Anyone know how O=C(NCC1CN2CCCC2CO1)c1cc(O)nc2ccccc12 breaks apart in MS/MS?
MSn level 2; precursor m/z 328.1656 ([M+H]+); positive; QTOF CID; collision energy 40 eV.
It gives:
140.108|999 C8H14NO+
172.040|462 C10H6NO2+
116.050|292 C8H6N+
144.045|288 C9H6NO+
112.113|146 C7H14N+
138.092|125 C8H12NO+
114.092|104 C6H12NO+
328.166|98 C18H22N3O3+
96.082|81 C6H10N+
84.082|65 C5H10N+
126.092|55 C7H12NO+
174.055|42 C10H8NO2+
CCS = 182.2
